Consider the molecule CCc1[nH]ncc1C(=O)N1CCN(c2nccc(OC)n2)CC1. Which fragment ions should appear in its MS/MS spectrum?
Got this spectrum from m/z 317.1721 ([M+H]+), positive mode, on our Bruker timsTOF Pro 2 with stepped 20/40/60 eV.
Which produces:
[317.172,19] [195.125,49] [152.083,21] [123.056,100] [108.032,6] [95.061,9] [68.050,2]
CCS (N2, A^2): 174.6
